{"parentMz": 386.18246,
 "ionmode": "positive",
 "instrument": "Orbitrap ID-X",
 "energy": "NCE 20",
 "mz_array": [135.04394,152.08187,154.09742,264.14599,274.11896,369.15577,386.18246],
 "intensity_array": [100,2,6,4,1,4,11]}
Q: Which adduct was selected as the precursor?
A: [M+H]+
Q: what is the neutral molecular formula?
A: C19H23N5O4
Q: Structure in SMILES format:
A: CN(C)c1cncc(OC2CCN(C(=O)NCc3ccc4c(c3)OCO4)C2)n1
